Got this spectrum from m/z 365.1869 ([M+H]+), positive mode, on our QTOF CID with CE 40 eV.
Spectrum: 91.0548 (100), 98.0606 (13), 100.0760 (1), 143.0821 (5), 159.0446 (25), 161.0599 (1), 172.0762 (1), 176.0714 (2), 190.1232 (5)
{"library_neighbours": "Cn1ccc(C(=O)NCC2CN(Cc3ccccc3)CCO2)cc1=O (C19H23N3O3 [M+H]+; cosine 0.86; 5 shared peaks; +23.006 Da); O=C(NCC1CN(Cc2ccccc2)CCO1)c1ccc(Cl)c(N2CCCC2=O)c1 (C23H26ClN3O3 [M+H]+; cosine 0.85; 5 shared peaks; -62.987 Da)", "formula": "C22H24N2O3", "precursor_ion": "C22H25N2O3+", "diagnostic_ions": "91.0548 = benzyl/tropylium", "smiles": "Cc1c(C(=O)NCC2CN(Cc3ccccc3)CCO2)oc2ccccc12", "name": "N-[(4-benzylmorpholin-2-yl)methyl]-3-methyl-1-benzofuran-2-carboxamide"}
